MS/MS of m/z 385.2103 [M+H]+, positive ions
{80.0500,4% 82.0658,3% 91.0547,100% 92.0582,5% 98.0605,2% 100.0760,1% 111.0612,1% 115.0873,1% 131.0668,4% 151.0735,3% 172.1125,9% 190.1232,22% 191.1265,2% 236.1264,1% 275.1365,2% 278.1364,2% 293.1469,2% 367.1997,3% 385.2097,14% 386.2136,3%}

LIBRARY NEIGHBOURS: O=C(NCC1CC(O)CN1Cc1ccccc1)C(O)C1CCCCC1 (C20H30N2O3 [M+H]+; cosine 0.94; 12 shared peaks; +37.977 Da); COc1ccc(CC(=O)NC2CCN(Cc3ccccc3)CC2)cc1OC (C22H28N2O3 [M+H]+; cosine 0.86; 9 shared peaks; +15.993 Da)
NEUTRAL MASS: 384.2025
FORMULA: C20H27F3N2O2
SMILES: O=C(NCC1CC(O)CN1Cc1ccccc1)C1CCCCC1C(F)(F)F
NAME: rac-(1R,2R)-N-[(1-benzyl-4-hydroxypyrrolidin-2-yl)methyl]-2-(trifluoromethyl)cyclohexane-1-carboxamide
INSTRUMENT: Bruker timsTOF Pro 2
COLLISION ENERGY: 40 eV
CCS: 186.9
